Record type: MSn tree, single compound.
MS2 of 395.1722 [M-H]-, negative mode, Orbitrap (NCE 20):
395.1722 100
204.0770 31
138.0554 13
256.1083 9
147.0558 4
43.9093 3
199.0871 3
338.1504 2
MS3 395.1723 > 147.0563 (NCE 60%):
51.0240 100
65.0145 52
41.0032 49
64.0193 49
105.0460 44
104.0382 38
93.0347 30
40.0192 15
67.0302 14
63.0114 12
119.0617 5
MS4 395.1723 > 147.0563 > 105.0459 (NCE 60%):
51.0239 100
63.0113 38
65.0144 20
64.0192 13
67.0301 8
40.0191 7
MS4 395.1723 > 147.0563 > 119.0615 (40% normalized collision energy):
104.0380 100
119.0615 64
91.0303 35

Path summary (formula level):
C21H23N4O4- -(C13H16N2O3)-> C8H7N2O- -(C2H2O)-> C6H5N2-
C21H23N4O4- -(C13H16N2O3)-> C8H7N2O- -(CO)-> C7H7N2-
Q: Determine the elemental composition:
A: C21H24N4O4
Q: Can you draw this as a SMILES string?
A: Cc1ccc(-c2cc(C(=O)N(C)C3CCN(C(=O)c4cc(C)oc4C)C3)[nH]n2)o1
